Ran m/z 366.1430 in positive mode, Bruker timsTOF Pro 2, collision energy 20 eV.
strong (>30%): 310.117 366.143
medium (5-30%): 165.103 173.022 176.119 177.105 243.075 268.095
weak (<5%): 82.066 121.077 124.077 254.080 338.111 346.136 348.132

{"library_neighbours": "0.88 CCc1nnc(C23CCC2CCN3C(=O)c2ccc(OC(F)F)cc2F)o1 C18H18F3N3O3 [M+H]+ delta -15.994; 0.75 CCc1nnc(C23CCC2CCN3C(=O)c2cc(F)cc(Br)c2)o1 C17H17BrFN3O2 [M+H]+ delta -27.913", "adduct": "[M+H]+", "neutral_mass": "365.1351", "candidate_formulas": "C13H24N3O7P (+1.5 ppm), C18H18F3N3O2 (+1.7 ppm), C20H19N3O4 (-5.0 ppm), C14H25FN3O3PS (+5.2 ppm), C21H15N7 (-8.7 ppm); 88 CHNOPSFCl formulas within 10 ppm", "formula": "C18H18F3N3O2", "rdbe": "10", "smiles": "CCc1nnc(C23CCC2CCN3C(=O)c2cccc(C(F)(F)F)c2)o1"}
